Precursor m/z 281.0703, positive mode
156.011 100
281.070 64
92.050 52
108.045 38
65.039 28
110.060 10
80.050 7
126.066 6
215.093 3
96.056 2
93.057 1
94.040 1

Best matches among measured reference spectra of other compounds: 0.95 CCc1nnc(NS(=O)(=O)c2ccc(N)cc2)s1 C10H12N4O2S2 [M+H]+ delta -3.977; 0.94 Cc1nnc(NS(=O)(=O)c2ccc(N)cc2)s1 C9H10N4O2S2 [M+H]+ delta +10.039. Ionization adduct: [M+H]+. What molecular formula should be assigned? C11H12N4O3S. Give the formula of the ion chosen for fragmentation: C11H13N4O3S+. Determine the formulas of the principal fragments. 156.011 C6H6NO2S+; 126.066 C5H8N3O+; 92.050 C6H6N+. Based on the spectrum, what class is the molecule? Benzene and substituted derivatives / Benzenesulfonamides. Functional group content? methoxy; aniline nitrogen; sulfonamide; benzene ring. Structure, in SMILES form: COc1nccnc1NS(=O)(=O)c1ccc(N)cc1. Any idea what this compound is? Sulfalene. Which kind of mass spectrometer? Orbitrap ID-X. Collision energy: stepped or merged NCE 15/20/30/60.
